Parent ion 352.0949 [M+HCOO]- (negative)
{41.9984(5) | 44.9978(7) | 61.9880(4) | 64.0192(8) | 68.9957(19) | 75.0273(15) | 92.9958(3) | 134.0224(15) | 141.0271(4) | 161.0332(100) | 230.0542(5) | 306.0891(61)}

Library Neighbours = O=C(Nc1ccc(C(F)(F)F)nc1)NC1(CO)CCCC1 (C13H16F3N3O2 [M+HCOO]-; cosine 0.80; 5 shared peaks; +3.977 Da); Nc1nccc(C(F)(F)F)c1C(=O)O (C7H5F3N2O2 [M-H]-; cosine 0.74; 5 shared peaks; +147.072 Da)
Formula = C12H16F3N3OS
Fragments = 306.0891 C12H15F3N3OS-, 161.0332 C6H4F3N2-, 68.9957 CF3-
Diagnostic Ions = 41.9984 = cyanate
Rdbe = 5
Smiles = CC(C)SCCNC(=O)Nc1cc(C(F)(F)F)ccn1
Instrument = Orbitrap ID-X, MSn scans merged into one pseudo-MS2
Collision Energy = stepped or merged NCE 15/20/40/60
